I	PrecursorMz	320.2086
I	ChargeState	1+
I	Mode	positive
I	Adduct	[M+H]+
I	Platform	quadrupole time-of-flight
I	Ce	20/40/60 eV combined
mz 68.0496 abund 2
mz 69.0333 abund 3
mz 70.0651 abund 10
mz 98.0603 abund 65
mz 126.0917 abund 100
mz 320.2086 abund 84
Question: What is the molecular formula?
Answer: C16H25N5O2
Question: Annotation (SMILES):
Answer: NC(=O)c1cn[nH]c1C1CCCCN1CCCN1CCCC1=O
Question: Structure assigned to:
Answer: 5-{1-[3-(2-oxopyrrolidin-1-yl)propyl]piperidin-2-yl}-1H-pyrazole-4-carboxamide
